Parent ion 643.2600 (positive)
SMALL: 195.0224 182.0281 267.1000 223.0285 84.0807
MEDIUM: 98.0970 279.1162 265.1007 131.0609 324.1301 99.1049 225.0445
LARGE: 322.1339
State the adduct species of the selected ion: [2M+H]+
Neutral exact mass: 321.1259
Anyone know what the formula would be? C14H19N5O2S
Elemental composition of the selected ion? C28H39N10O4S2+
Which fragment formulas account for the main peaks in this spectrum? 99.1049 C6H13N+; 98.0970 C6H12N+
Compound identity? N-ethyl-3-(1-methyl-1H-1,2,3,4-tetrazol-5-yl)-N-(2-methylprop-2-en-1-yl)benzene-1-sulfonamide
Q: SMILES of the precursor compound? C=C(C)CN(CC)S(=O)(=O)c1cccc(-c2nnnn2C)c1
Instrument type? Bruker timsTOF Pro 2
CE: 40 eV
CCS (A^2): 239.6
